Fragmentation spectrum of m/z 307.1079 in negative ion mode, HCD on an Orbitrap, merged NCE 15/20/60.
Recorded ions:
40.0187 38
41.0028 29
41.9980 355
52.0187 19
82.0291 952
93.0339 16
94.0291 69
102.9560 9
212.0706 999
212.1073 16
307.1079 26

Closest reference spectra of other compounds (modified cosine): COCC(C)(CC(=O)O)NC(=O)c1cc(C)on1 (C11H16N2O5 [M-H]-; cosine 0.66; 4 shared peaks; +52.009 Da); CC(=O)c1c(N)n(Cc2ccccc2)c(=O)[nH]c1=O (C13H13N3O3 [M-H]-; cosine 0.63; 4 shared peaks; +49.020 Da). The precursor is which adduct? [M-H]-. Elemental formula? C18H16N2O3. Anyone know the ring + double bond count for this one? 12. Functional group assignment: amide; benzene ring. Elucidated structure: Cc1oncc1CNC(=O)c1ccc(Oc2ccccc2)cc1. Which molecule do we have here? N-((5-methylisoxazol-4-yl)methyl)-4-phenoxybenzamide.
